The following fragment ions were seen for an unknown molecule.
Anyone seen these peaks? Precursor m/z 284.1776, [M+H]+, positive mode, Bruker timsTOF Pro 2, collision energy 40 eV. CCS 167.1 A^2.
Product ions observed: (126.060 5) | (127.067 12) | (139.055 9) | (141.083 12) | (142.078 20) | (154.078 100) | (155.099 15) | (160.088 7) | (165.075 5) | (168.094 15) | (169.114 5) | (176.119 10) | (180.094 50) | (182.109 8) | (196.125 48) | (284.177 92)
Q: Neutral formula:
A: C14H22FN3O2
Q: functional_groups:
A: methoxy, aniline nitrogen, morpholine, pyrimidine, aryl fluoride
Q: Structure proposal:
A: C1N(c2ncnc(CC)c2F)CC(COC)OC1(C)C
